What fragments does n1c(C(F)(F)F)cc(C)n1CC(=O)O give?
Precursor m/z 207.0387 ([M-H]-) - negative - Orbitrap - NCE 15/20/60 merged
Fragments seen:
+++ (above 30% of base peak) | 163.0485,143.0423,68.9953
++ (5-30%) | 207.0381
+ (below 5%) | 123.0362,76.0188
